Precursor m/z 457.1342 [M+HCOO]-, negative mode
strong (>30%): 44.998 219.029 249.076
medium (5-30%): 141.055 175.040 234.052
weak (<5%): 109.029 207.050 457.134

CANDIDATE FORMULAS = C12H27ClF2N4O5S (+0.3 ppm), C19H24O10 (-2.3 ppm), C20H26Cl2F4 (+3.0 ppm); 95 CHNOPSFCl formulas within 5 ppm
FORMULA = C19H24O10
FRAGMENTS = 249.076 C13H13O5-, 234.052 C12H10O5-, 44.998 CHO2-
RDBE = 8
CLASS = Coumarin glycosides
SMILES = OC1C(O)C(CO)OC(Oc2c(OC)cc(C)c3c(OC)c(C)c(=O)oc23)C1O
INSTRUMENT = Orbitrap ID-X
COLLISION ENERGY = NCE 15/20/60 merged
